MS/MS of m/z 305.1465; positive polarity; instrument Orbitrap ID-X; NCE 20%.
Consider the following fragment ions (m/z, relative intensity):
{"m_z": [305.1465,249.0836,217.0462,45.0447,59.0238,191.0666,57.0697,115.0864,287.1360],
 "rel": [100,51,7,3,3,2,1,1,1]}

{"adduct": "[M+H]+", "formula": "C17H18F2N2O", "fragments": "249.0836 C13H11F2N2O+; 217.0462 C13H7F2O+; 45.0447 CH5N2+", "smiles": "c1cc(-c2cccc(F)c2F)ccc1C(=O)NNCCCC"}
